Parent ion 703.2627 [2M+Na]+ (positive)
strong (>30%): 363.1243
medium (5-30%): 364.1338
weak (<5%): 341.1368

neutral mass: 340.1358
formula: C18H20N4OS
instrument: Bruker timsTOF Pro 2
collision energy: 20 eV
ccs: 259.3
